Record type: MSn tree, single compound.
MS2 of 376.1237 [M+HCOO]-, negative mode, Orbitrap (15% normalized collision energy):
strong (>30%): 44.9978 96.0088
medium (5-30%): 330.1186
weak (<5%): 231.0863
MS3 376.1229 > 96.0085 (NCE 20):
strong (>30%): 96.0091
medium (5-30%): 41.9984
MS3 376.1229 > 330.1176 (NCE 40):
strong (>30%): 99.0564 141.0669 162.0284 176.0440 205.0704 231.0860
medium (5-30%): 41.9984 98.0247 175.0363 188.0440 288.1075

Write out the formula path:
C14H17F3N5O4- -(C10H15F3N4O2)-> C4H2NO2-
C14H17F3N5O4- -(CH2O2)-> C13H15F3N5O2-
{"formula": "C13H16F3N5O2", "smiles": "CC(=O)NCC(=O)N1CCN(c2cc(C(F)(F)F)ncn2)CC1"}
